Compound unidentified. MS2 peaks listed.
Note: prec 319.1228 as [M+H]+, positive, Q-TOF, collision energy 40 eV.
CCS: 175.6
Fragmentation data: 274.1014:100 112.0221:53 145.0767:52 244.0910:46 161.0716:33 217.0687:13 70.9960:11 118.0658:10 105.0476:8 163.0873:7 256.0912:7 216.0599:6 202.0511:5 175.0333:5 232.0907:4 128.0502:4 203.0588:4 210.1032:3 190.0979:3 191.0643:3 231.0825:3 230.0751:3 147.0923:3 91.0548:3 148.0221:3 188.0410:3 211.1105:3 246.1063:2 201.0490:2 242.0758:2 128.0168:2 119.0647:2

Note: [M+H]+ assumed; M = 319.1228 - 1.0073 = 318.1155 Da.
Tolerance 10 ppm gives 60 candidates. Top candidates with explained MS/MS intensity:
C15H18N4O2S +1.5 ppm, 93%
C13H20FN2O4P +3.3 ppm, 74%
C12H16F2N4O4 +4.9 ppm, 75%
C15H18N4O2S accounts for the largest share of fragment intensity and is selected (+1.5 ppm, RDBE 9).
Fragment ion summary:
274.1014 C14H16N3OS+, loss of formamide (or NH3 + CO) (CH3NO)
256.0912 C14H14N3S+, loss of CH5NO2
244.0910 C13H14N3S+, loss of C2H5NO2
216.0599 C11H10N3S+, loss of C4H9NO2
163.0873 C9H11N2O+, loss of C6H8N2OS
161.0716 C9H9N2O+, loss of C6H10N2OS
145.0767 C9H9N2+, loss of C6H10N2O2S
118.0658 C8H8N+, loss of C7H11N3O2S
112.0221 C5H6NS+, loss of C10H13N3O2
Output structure Cc1nc(COC2CCN(c3ccnc(C(N)=O)c3)C2)cs1, formula C15H18N4O2S.
